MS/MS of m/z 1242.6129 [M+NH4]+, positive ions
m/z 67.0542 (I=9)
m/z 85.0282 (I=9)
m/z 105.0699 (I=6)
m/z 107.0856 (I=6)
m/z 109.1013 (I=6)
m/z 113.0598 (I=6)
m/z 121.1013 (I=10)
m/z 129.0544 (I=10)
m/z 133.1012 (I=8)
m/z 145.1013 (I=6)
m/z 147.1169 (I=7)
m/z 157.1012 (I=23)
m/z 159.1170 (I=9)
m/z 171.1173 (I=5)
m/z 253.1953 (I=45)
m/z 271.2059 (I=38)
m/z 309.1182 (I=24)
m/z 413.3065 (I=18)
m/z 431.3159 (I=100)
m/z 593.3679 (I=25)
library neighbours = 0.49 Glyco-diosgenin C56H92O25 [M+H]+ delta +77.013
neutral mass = 1224.5775
formula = C57H92O28
precursor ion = C57H96NO28+
class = Steroids and steroid derivatives / Steroidal glycosides
np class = Terpenoids; Steroids
smiles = CC1OC(OC2C(CO)OC(OC3CCC4(C)C(=CCC5C4CCC4(C)C5CC5OC6(CCC(C)(COC7OC(CO)C(O)C(O)C7O)O6)C(C)C54)C3)C(OC3OC(CO)C(O)C(OC4OC(CO)C(O)C(O)C4O)C3O)C2O)C(O)C(O)C1O
instrument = Orbitrap ID-X, MSn scans merged into one pseudo-MS2
collision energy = merged NCE 15/20/40/60
